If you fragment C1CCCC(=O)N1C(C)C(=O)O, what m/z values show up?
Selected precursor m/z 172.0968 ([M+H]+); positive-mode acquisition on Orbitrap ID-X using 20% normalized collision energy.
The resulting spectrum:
98.0961	8
126.0910	100
154.0860	10
172.0968	7
